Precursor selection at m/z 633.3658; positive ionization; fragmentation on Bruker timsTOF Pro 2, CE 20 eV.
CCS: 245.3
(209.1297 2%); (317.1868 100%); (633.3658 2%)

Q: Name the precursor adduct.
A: [2M+H]+
Q: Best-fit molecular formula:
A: C18H24N2O3
Q: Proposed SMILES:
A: COc1ccccc1C1(CNC(=O)C2CCC(=O)N2)CCCC1
Q: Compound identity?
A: N-{[1-(2-methoxyphenyl)cyclopentyl]methyl}-5-oxopyrrolidine-2-carboxamide
